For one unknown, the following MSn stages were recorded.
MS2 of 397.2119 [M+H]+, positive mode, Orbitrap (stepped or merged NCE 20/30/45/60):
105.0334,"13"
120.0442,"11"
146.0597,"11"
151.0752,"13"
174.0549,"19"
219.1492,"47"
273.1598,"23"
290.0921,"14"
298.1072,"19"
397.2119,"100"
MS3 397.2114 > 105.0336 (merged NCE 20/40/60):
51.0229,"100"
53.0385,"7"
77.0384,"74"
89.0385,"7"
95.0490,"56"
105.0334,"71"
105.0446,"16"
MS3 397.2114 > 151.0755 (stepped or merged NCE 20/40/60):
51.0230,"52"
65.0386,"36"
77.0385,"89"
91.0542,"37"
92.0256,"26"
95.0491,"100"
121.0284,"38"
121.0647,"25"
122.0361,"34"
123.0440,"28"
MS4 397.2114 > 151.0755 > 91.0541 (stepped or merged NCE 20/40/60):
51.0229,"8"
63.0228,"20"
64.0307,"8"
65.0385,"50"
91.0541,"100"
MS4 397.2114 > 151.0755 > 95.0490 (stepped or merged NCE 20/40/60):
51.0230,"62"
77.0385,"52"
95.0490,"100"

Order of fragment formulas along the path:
C23H29N2O4+ -(C16H24N2O3)-> C7H5O+
C23H29N2O4+ -(C14H18N2O2)-> C9H11O2+ -(C2H4O2)-> C7H7+
C23H29N2O4+ -(C14H18N2O2)-> C9H11O2+ -(C3H4O)-> C6H7O+
Top-ranked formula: C23H28N2O4. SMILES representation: C(=O)(Nc1cccc(C(=O)N2CCC(C)CC2)c1)C(C)Oc1ccccc1OC.
